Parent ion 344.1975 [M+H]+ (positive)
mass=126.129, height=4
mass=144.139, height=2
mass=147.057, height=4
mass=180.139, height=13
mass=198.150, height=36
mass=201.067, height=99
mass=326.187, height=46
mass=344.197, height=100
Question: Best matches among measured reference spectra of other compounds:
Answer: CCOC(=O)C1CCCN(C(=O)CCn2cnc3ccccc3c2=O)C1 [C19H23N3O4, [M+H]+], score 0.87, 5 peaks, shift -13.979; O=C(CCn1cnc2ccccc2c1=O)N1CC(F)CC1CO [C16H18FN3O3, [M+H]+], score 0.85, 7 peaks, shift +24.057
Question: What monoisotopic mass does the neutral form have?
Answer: 343.1896
Question: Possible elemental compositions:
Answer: C10H27FN7O3P (+1.5 ppm), C19H25N3O3 (+1.8 ppm), C13H26N7O2P (+4.8 ppm), C15H21N9O (+9.7 ppm), C9H29N9OS2 (-10.0 ppm); 40 CHNOPSFCl formulas within 10 ppm
Question: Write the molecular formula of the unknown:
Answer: C19H25N3O3
Question: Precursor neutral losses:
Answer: H2O (water) to 326.187
Question: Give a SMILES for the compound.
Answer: CC(C)C1(O)CCN(C(=O)CCn2cnc3ccccc3c2=O)CC1
Question: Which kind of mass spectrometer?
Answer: Bruker timsTOF Pro 2
Question: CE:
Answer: 20 eV
Question: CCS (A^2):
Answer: 187.2
